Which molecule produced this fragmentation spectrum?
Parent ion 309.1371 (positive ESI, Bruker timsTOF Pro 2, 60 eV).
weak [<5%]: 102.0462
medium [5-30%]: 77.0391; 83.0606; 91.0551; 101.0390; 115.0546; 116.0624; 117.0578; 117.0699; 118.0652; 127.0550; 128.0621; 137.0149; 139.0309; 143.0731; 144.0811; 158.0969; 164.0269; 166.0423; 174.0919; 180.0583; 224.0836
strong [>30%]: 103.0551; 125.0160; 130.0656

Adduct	[M+H]+
Formula	C16H21ClN2O2
Smiles	CC(C(=O)NC1CC1)N1CCOC(c2ccccc2Cl)C1
Name	2-[2-(2-chlorophenyl)morpholin-4-yl]-N-cyclopropylpropanamide
